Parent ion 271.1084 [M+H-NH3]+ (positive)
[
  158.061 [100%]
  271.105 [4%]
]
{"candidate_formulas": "C8H17N9OS (0.0 ppm), C8H23ClN5O2P (-0.4 ppm), C9H23Cl2N5O (-1.0 ppm), C15H17N3O3 (+2.4 ppm), C10H17F4N3O2 (+6.9 ppm); 27 CHNOPSFCl formulas within 10 ppm", "formula": "C15H17N3O3", "fragments": "158.061 C10H8NO+", "groups": "amide, benzene ring, indole, morpholine", "smiles": "Cn1cc(C(=O)N2CCOCC2C(N)=O)c2ccccc21", "instrument": "Bruker timsTOF Pro 2", "collision_energy": "20 eV", "ccs": "158.5"}
